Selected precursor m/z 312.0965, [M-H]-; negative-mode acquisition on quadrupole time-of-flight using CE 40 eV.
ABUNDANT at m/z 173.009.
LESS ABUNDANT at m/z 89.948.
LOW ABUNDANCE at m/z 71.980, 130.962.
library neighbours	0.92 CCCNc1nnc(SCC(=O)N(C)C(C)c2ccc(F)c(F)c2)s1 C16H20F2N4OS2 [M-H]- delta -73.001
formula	C12H19N5OS2
smiles	CC(C)Nc1nnc(SCc2nnc(C(C)(C)C)o2)s1
name	5-{[(5-tert-butyl-1,3,4-oxadiazol-2-yl)methyl]sulfanyl}-N-(propan-2-yl)-1,3,4-thiadiazol-2-amine
